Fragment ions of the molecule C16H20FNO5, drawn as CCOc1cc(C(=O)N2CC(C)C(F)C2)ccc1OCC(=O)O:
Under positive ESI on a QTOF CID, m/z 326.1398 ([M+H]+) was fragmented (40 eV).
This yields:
(67.0553,23)[C5H7+] (82.0661,23)[C5H8N+] (92.0500,23)[C6H6N+] (110.0608,45) (130.0668,52)[C6H9FNO+] (137.0240,59) (149.0240,42) (165.0552,60) (177.0190,17) (195.0294,64)[C9H7O5+] (223.0608,100)[C11H11O5+] (252.1039,35)[C13H15FNO3+].
